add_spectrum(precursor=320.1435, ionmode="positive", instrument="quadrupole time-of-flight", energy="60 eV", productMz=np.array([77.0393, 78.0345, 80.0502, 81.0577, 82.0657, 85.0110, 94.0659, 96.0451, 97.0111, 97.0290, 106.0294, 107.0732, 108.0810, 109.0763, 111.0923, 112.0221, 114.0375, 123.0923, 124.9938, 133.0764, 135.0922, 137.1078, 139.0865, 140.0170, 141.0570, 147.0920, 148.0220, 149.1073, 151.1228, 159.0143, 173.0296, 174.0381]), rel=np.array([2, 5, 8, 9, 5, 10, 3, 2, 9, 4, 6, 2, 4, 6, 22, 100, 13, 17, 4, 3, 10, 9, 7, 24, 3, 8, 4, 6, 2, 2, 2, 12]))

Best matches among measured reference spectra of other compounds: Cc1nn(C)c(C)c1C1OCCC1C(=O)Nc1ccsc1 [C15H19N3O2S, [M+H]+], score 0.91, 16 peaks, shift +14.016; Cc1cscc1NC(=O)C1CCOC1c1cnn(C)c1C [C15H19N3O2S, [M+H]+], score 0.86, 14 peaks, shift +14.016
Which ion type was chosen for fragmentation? [M+H]+
Candidate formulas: C16H21N3O2S (+2.4 ppm), C12H21N3O7 (-5.4 ppm), C18H22ClNO2 (+7.3 ppm), C16H18FN3O3 (+9.4 ppm), C13H17N7O3 (-9.6 ppm); 43 CHNOPSFCl formulas within 10 ppm
From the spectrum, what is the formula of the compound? C16H21N3O2S
Major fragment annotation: 140.0170 C6H6NOS+; 112.0221 C5H6NS+; 111.0923 C6H11N2+
Structure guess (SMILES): Cc1cscc1NC(=O)C1CCOC1c1c(C)nn(C)c1C
